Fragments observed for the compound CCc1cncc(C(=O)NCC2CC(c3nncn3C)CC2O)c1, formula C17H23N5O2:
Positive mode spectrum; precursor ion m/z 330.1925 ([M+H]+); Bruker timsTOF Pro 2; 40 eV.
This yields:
dominant (over 30%): 106.0654; 134.0604; 162.1033
intermediate (5 to 30%): 77.0388; 79.0545; 84.0559; 147.0799; 151.0874; 211.1236; 312.1829
minor (up to 5%): 146.0718; 150.1030; 160.0874; 180.1137; 294.1719
Collision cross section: 184.5
